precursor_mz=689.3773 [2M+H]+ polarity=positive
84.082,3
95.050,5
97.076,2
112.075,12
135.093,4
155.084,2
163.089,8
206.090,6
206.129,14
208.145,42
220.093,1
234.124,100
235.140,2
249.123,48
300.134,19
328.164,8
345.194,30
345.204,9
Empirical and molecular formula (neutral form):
C18H24N4O3
Compound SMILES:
CCN1C(=O)CC(C(=O)NCc2occc2C)C1c1cnn(C)c1C
Library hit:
(2S,3S)-2-(1,5-dimethyl-1H-pyrazol-4-yl)-1-ethyl-N-[(3-methylfuran-2-yl)methyl]-5-oxopyrrolidine-3-carboxamide
Which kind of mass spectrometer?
Bruker timsTOF Pro 2
CE:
40 eV
CCS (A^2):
273.8
